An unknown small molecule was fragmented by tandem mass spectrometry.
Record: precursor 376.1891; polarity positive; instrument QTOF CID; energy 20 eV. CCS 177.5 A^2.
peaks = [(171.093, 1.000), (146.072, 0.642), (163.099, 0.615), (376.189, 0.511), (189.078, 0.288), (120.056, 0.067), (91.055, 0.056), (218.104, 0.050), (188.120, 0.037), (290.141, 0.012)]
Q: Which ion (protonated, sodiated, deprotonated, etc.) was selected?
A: [M+H]+
Q: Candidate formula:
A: C20H21N7O
Q: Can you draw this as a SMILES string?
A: CC(NC(=O)NCc1ccc(Cn2ccnc2)cc1)c1nnc2ccccn12
